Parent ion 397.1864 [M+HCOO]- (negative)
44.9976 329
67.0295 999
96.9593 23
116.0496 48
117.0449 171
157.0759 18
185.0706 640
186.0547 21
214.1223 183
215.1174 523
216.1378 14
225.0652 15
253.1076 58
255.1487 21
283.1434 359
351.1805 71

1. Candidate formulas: C13H29FN6S2 (+0.8 ppm), C12H28N6O4S (-3.1 ppm), C10H22F2N10O2 (-3.8 ppm), C20H24N4O2 (-4.9 ppm); 20 CHNOPSFCl formulas within 5 ppm
2. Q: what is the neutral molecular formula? C20H24N4O2
3. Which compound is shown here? 3,3-DIMETHYL-N-(4-{5-METHYL-4-[(1H-PYRAZOL-1-YL)METHYL]-1,3-OXAZOL-2-YL}PHENYL)BUTANAMIDE
4. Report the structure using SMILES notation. Cc1oc(-c2ccc(NC(=O)CC(C)(C)C)cc2)nc1Cn1cccn1
5. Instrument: Orbitrap ID-X
6. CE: NCE 60
